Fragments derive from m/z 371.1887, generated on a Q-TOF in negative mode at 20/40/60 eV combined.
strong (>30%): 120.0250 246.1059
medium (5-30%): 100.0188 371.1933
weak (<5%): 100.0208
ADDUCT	[M-H]-
FORMULA	C20H25FN4O2
PRECURSOR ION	C20H24FN4O2-
SMILES	N#Cc1cc(C(=O)N2CCC(NC(=O)NC3CCCCC3)CC2)ccc1F
NAME	3-[1-(3-cyano-4-fluorobenzoyl)piperidin-4-yl]-1-cyclohexylurea
